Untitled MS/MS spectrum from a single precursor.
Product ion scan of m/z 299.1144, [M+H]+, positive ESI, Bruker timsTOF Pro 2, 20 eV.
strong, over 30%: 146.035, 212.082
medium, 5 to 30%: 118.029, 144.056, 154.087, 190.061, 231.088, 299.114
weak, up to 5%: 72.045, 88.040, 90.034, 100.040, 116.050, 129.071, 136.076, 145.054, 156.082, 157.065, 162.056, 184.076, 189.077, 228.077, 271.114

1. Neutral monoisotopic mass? 298.1066
2. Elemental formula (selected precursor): C15H15N4O3+
3. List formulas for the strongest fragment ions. 231.088 C11H11N4O2+, 190.061 C9H8N3O2+, 154.087 C8H12NO2+, 146.035 C7H4N3O+, 118.029 C7H4NO+
4. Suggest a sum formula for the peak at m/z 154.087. C8H12NO2+
5. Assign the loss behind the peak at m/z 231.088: C4H4O
6. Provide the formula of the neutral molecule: C15H14N4O3
7. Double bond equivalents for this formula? 11
8. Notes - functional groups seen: amide, benzene ring, morpholine, furan
9. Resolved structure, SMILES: O=C(c1ccc2[nH]nnc2c1)N1CCOC(c2ccco2)C1
